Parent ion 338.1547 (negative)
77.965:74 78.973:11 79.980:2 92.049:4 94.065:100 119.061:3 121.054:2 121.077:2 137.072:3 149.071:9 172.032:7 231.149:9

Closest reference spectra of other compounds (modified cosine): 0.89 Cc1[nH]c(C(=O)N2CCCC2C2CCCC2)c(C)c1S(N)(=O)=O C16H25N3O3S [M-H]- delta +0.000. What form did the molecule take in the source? [M-H]-. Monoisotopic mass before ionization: 339.1617. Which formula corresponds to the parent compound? C16H25N3O3S. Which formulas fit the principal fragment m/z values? 94.065 C6H8N-; 78.973 HNO2S-; 77.965 NO2S-. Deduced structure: Cc1[nH]c(C(=O)N2CC3(CCC3)C2C(C)C)c(C)c1S(N)(=O)=O. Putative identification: 2,4-dimethyl-5-[1-(propan-2-yl)-2-azaspiro[3.3]heptane-2-carbonyl]-1H-pyrrole-3-sulfonamide. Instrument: Bruker timsTOF Pro 2. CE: 60 eV. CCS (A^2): 197.6.
